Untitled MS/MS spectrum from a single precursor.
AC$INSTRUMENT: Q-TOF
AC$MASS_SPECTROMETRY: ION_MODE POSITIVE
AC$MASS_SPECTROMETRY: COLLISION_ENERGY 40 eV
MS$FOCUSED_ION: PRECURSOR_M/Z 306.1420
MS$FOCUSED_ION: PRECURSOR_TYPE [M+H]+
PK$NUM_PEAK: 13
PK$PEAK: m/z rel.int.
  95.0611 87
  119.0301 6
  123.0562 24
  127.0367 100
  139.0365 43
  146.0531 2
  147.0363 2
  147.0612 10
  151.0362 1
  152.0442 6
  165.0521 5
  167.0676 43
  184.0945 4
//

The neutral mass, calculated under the [M+H]+ assumption, is 306.1420 - 1.0073 = 305.1347 Da.
Filtering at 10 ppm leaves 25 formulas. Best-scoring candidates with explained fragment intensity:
C13H18F3N3O2 -1.3 ppm, 93%
C16H17F2N3O +2.5 ppm, 100%
C13H21F2N3OS -8.6 ppm, 93%
Most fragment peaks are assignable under C16H17F2N3O, so it is kept (+2.5 ppm, RDBE 9).
Taking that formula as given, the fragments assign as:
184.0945 C10H12F2N+, loss of C6H6N2O
167.0676 C10H9F2+, loss of C6H9N3O
165.0521 C10H7F2+, loss of C6H11N3O
152.0442 C9H6F2+, loss of C7H12N3O
139.0365 C8H5F2+, loss of C8H13N3O
127.0367 C7H5F2+, loss of C9H13N3O
123.0562 C6H7N2O+, loss of C10H11F2N
Confirmed: Cc1cc(CC(=O)NCC2(c3ccc(F)cc3F)CC2)n[nH]1 (C16H17F2N3O).
